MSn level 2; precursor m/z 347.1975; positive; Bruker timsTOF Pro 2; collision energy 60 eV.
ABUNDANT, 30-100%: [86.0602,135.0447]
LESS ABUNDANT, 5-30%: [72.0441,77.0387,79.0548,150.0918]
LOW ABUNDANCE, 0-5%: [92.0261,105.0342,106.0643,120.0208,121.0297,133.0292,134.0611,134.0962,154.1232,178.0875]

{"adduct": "[M+H]+", "neutral_mass": "346.1893", "candidate_formulas": "C9H27FN8O3S (-2.5 ppm), C19H26N2O4 (+2.8 ppm), C9H24F2N8O4 (+3.9 ppm), C24H26O2 (-8.8 ppm), C16H28ClFN4O (-9.7 ppm); 39 CHNOPSFCl formulas within 10 ppm", "formula": "C19H26N2O4", "precursor_ion": "C19H27N2O4+", "fragments": "135.0447 C8H7O2+; 86.0602 C4H8NO+; 77.0387 C6H5+", "diagnostic_ions": "77.0387 = phenyl", "smiles": "CN(C)C(=O)COc1ccccc1C(=O)N1CCCC2(CCOC2)C1"}
